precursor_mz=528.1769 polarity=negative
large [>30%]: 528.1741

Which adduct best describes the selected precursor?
[M-H]-
Candidate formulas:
C23H28N7O6P (+0.6 ppm), C28H22F3N7O (+0.7 ppm), C15H29F5N7O6P (+0.9 ppm), C19H36ClF4N3O3S2 (+3.6 ppm), C18H33Cl2N7O7 (+4.4 ppm); 214 CHNOPSFCl formulas within 5 ppm
Which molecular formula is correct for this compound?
C28H22F3N7O
Which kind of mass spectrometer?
Orbitrap ID-X
Which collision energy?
20% (normalized)
